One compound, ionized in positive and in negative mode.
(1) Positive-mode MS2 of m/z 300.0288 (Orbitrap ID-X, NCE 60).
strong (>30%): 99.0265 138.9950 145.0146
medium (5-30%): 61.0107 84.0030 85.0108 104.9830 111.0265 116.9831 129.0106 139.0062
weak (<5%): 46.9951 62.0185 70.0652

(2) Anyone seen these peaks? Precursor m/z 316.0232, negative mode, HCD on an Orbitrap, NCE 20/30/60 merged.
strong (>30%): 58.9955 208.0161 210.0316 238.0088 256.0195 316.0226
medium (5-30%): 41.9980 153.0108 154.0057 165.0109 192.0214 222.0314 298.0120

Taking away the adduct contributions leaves 317.0321 from 300.0288 as [M+H-H2O]+, 317.0305 from 316.0232 as [M-H]-.
{"formula": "C13H16ClNO2S2", "fragments": "from the [M-H]- precursor, 256.0195 C11H11ClNO2S-; 238.0088 C11H9ClNOS-; 210.0316 C10H9ClNO2-; 208.0161 C10H7ClNO2-; 58.9955 C2H3S-", "smiles": "c1(C(=O)NCC2(O)CSCCSC2)cccc(Cl)c1", "name": "3-Chloro-N-[(6-hydroxy-1,4-dithiepan-6-yl)methyl]benzamide"}
